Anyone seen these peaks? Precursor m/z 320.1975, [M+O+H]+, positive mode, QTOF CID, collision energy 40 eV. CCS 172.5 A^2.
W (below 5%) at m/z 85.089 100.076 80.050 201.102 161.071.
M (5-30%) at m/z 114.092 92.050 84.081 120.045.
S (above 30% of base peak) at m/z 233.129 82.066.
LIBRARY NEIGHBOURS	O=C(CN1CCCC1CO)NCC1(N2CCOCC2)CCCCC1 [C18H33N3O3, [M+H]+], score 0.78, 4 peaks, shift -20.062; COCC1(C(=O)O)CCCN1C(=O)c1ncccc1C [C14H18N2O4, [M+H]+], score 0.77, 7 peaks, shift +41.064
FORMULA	C17H25N3O2
RDBE	7
SMILES	COC1CC(CN2CCCC2)N(C(=O)Cc2cccnc2)C1
